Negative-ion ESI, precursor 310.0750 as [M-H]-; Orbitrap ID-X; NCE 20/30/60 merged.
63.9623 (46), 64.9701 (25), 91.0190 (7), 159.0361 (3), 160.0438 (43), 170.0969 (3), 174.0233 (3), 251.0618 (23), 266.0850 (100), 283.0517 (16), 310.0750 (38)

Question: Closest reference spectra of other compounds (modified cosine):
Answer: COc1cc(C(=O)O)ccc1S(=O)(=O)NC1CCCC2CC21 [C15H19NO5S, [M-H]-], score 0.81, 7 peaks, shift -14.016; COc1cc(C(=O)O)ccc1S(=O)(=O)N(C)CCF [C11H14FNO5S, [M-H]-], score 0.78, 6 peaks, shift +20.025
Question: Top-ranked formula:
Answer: C14H17NO5S
Question: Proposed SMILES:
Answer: COc1cc(C(=O)O)ccc1S(=O)(=O)NC1CC=CCC1
